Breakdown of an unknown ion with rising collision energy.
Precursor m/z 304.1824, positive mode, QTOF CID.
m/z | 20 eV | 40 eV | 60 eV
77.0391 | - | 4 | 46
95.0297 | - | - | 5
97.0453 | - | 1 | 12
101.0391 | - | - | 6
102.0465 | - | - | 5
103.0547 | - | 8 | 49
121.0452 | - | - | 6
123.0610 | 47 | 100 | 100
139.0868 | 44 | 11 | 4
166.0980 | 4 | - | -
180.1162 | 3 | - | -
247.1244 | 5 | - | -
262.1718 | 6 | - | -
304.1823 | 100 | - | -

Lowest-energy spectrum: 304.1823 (C17H23FN3O+) on top. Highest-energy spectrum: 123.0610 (C8H8F+) on top.
{"adduct": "[M+H]+", "fragments": "139.0868 C7H11N2O+; 123.0610 C8H8F+; 103.0547 C8H7+; 97.0453 C6H6F+; 77.0391 C6H5+", "formula": "C17H22FN3O", "smiles": "Cc1nnc(C2CCCN(Cc3cc(F)ccc3C)C2C)o1"}
